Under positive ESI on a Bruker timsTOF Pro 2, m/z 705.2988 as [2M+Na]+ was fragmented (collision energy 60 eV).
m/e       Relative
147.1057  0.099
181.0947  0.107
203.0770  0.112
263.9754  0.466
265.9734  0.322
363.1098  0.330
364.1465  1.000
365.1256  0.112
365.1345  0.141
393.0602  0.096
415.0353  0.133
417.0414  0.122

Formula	C16H21F2N3O3
Rdbe	7
Groups	amide, urea, piperazine, furan
Smiles	O=C(NC1CCC(F)(F)CC1)N1CCN(C(=O)c2ccco2)CC1
